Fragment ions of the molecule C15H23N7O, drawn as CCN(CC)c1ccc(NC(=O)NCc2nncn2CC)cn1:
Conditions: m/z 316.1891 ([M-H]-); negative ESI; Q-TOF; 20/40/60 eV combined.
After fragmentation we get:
big peaks [>30%]: 120.057 [C6H6N3-], 135.080, 164.119 [C9H14N3-]
small peaks [<5%]: 316.188 [C15H22N7O-]
